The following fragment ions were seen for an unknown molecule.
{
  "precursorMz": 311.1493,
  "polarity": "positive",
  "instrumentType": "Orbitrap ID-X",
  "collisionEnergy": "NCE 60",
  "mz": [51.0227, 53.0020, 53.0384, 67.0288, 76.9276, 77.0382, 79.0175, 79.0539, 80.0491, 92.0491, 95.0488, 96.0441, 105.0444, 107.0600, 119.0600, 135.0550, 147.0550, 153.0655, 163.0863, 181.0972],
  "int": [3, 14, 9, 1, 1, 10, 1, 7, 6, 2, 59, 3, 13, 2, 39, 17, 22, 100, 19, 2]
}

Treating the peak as [M+H]+ leaves a neutral of 311.1493 - 1.0073 = 310.1420 Da.
Candidates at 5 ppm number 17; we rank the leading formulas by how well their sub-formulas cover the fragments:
C17H18N4O2 -3.1 ppm, 100%
C8H20FN8O2P -3.4 ppm, 72%
C10H15FN10O +1.9 ppm, 69%
The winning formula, C17H18N4O2, shows a -3.1 ppm deviation and RDBE 11.
Fragments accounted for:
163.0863 C9H11N2O+, loss of C8H8N2O
147.0550 C8H7N2O+, loss of C9H12N2O
135.0550 C7H7N2O+, loss of C10H12N2O
119.0600 C7H7N2+, loss of C10H12N2O2
105.0444 C6H5N2+, loss of C11H14N2O2
80.0491 C5H6N+, loss of C12H13N3O2
79.0539 C6H7+, loss of C11H12N4O2
77.0382 C6H5+, loss of C11H14N4O2; phenyl
Structure: CCn1nc(C2CC2)cc1C(=O)N1CC(=O)Nc2ccccc21 (C17H18N4O2).
Positional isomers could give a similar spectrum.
